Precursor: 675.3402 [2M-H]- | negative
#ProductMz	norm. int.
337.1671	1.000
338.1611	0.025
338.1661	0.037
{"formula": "C19H22N4O2", "precursor_ion": "C38H43N8O4-", "fragments": "337.1671 C19H21N4O2-", "instrument": "Bruker timsTOF Pro 2", "collision_energy": "20 eV", "ccs": "260.9"}
